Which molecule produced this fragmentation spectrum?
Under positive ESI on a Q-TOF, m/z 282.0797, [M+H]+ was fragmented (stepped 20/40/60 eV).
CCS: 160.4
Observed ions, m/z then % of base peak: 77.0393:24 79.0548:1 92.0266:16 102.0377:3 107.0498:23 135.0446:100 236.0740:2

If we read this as [M+H]+, the neutral should be 282.0797 - 1.0073 = 281.0724 Da.
31 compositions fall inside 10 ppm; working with C13H15NO4S (+0.9 ppm; RDBE 7).
Candidate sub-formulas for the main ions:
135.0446 C8H7O2+, loss of C5H9NO2S; methylenedioxybenzyl or methoxybenzoyl
107.0498 C7H7O+, loss of C6H9NO3S
102.0377 C4H8NS+, loss of C9H8O4
92.0266 C6H4O+, loss of C7H12NO3S
77.0393 C6H5+, loss of C7H11NO4S; phenyl
Parts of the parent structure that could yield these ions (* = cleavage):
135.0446 *C(=O)c1cccc(OC)c1
107.0498 *c1cccc(OC)c1
102.0377 *NC1(*)CCSC1
92.0266 *Oc1cccc(*)c1
So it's COc1cccc(C(=O)NC2(C(=O)O)CCSC2)c1, which fits C13H15NO4S.
